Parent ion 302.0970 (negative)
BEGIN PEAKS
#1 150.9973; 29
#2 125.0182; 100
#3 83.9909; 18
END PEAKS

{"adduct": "[M-H]-", "neutral_mass": "303.1041", "candidate_formulas": "C15H17N3O2S (+0.4 ppm), C10H17F4N3OS (+4.7 ppm), C9H22ClN3O4S (+7.7 ppm), C7H13F4N7O2 (-7.9 ppm), C13H16F3N3S (+8.5 ppm); 45 CHNOPSFCl formulas within 10 ppm", "formula": "C15H17N3O2S", "fragments": "150.9973 C6H3N2OS-; 125.0182 C5H5N2S-; 83.9909 C3H2NS-", "rdbe": "9", "name": "1-[(3-methylphenyl)methyl]-3-{4H,6H,7H-pyrano[4,3-d][1,3]thiazol-2-yl}urea", "smiles": "Cc1cccc(CNC(=O)Nc2nc3c(s2)COCC3)c1", "instrument": "Bruker timsTOF Pro 2", "collision_energy": "40 eV", "ccs": "180.1"}
